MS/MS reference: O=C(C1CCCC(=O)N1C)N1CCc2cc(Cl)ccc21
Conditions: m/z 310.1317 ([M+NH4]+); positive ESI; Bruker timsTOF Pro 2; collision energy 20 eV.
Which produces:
125.016	100	C7H6Cl+
153.047	77
158.093	21
CCS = 240.3
